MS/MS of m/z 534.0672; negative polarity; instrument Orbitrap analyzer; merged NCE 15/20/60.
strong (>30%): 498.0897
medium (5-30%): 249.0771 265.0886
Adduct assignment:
[M+Cl]-
Elemental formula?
C24H20Cl2FN5O2
Class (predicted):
Carboxylic acid derivatives
Substructures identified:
amide; alcohol; aniline nitrogen; benzene ring; pyrimidine; aryl fluoride; aryl chloride
Name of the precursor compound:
VX-11e
Propose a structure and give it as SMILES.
O=C(NC(CO)c1cccc(Cl)c1)c1cc(-c2nc(Nc3ccc(F)cc3Cl)ncc2C)c[nH]1
